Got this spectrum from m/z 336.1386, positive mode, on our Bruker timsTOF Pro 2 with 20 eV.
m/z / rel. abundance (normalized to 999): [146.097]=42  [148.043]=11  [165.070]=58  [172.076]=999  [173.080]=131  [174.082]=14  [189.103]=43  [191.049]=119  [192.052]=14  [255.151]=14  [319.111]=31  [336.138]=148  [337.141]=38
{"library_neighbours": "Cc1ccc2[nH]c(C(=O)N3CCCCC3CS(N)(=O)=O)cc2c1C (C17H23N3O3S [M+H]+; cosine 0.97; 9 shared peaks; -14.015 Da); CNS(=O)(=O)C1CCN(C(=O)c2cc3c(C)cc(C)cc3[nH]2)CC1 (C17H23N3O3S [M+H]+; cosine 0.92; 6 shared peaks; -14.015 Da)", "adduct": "[M+H]+", "formula": "C16H21N3O3S", "precursor_ion": "C16H22N3O3S+", "neutral_losses": "H3N (ammonia) to 319.111", "smiles": "Cc1ccc2[nH]c(C(=O)N3CCCC3CS(N)(=O)=O)cc2c1C"}
